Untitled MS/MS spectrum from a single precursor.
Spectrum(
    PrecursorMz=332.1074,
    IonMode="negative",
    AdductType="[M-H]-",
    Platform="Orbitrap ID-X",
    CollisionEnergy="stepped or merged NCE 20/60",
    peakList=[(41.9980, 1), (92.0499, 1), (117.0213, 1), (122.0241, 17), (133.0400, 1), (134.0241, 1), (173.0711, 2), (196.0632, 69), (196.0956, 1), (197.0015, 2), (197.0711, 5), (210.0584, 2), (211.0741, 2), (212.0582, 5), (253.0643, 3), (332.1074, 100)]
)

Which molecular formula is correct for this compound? C16H19N3O3S
Output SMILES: CC(C)(C)NS(=O)(=O)c1ccc(NC(=O)c2ccncc2)cc1
Proposed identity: N-[4-(tert-butylsulfamoyl)phenyl]pyridine-4-carboxamide
